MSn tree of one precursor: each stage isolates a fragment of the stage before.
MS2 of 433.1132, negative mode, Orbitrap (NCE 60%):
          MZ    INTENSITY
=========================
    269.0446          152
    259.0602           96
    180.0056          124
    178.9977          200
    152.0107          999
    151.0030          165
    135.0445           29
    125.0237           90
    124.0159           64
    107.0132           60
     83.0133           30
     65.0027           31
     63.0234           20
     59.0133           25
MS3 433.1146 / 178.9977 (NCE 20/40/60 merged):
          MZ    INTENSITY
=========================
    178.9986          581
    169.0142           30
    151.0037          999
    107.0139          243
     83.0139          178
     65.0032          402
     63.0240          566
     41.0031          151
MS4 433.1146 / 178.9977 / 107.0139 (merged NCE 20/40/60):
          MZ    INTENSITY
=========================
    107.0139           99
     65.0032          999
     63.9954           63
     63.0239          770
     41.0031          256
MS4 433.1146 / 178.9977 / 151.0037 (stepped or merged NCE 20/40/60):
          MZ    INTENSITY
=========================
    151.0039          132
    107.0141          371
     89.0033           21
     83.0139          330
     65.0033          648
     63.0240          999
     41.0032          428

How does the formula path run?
C21H21O10-, minus C13H18O5 gives C8H3O5-, minus C2O3 gives C6H3O2-
C21H21O10-, minus C13H18O5 gives C8H3O5-, minus CO gives C7H3O4-
1. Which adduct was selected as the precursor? [M-H]-
2. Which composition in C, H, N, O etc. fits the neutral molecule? C21H22O10
3. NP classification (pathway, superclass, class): Shikimates and Phenylpropanoids; Flavonoids
4. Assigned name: Isoengeletin
5. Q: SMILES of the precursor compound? CC1OC(OC2C(=O)c3c(O)cc(O)cc3OC2c2ccc(O)cc2)C(O)C(O)C1O
